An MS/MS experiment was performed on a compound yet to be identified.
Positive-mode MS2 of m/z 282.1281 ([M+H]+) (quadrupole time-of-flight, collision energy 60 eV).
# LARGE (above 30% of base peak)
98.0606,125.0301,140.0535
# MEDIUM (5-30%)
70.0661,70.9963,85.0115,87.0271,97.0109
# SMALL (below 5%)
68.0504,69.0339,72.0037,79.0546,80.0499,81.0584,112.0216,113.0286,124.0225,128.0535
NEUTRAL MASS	281.1198
PRECURSOR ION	C13H20N3O2S+
DIAGNOSTIC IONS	70.0661 = pyrrolinium (proline/pyrrolidine immonium)
FORMULA	C13H19N3O2S
RDBE	6
GROUPS	amide; lactam; thiazole
SMILES	CCc1cnc(CCNC(=O)C2CCC(=O)N2C)s1
